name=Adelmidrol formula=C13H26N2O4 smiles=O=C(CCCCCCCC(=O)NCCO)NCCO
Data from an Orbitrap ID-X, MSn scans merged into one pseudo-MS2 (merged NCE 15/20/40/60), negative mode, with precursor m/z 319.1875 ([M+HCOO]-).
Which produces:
273.181 [100]
44.998 [44]
125.097 [28]
212.129 [14]
41.998 [12]
253.155 [9]
255.171 [7]
86.025 [5]
